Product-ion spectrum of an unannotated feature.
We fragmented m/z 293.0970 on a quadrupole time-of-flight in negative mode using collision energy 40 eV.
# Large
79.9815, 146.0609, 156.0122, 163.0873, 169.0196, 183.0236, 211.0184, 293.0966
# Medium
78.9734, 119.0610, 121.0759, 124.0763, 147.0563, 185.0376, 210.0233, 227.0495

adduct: [M-H]-
formula: C14H18N2O3S
smiles: NS(=O)(=O)c1cccc(CNC(=O)CC2C=CCC2)c1
